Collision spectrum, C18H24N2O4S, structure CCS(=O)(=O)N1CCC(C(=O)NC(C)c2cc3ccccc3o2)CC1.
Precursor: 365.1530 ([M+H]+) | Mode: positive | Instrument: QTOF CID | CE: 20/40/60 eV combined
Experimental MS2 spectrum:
mass = [91.0551, 115.0553, 117.0705, 127.0565, 145.0656, 160.0404, 176.0747, 204.0688]
i = [48, 142, 210, 25, 999, 34, 34, 22]
CCS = 274.8
